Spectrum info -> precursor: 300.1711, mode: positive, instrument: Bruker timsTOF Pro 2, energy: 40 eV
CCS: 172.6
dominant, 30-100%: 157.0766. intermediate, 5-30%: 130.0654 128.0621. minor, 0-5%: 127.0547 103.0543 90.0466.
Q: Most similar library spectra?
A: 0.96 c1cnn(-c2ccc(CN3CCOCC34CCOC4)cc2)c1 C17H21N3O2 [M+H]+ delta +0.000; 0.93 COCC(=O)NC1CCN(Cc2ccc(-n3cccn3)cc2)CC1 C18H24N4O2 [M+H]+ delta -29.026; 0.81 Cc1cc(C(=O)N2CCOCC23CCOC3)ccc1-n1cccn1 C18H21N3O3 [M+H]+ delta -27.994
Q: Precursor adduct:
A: [M+H]+
Q: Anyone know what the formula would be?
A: C17H21N3O2
Q: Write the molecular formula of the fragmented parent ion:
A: C17H22N3O2+
Q: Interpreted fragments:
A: 157.0766 C10H9N2+; 130.0654 C9H8N+; 128.0621 C10H8+
Q: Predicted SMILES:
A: COC(=O)C1CCCCN1Cc1ccc(-n2cccn2)cc1
